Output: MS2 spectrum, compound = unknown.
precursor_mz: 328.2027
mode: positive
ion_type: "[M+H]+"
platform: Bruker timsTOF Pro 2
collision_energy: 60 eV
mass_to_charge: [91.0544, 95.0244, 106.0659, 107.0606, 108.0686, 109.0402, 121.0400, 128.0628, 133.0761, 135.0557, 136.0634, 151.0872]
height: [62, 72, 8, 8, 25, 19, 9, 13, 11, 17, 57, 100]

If [M+H]+ is correct, the neutral compound is 328.2027 - 1.0073 = 327.1954 Da.
Even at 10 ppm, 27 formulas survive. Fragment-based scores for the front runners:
C16H26FN3O3 -1.2 ppm, 100%
C19H25N3O2 +2.3 ppm, 100%
C12H22FN9O +7.0 ppm, 100%
Parsimony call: C19H25N3O2 (+2.3 ppm, RDBE 9) beats C16H26FN3O3, which covers the fragments equally but needs more heteroatom kinds.
Reading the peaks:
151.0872 C8H11N2O+, loss of C11H15NO
136.0634 C7H8N2O+, loss of C12H18NO
135.0557 C7H7N2O+, loss of C12H19NO
128.0628 C10H8+, loss of C9H18N3O2
108.0686 C6H8N2+, loss of C13H18NO2
95.0244 C4H3N2O+, loss of C15H23NO
91.0544 C7H7+, loss of C12H19N3O2
Proposed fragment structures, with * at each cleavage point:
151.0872 *C(=O)c1c[nH]nc1C(C)(C)C
95.0244 *C(=O)c1c[nH]nc1*
Annotation: CC(C)(C)c1n[nH]cc1C(=O)N1CCC(CO)(c2ccccc2)C1, C19H25N3O2
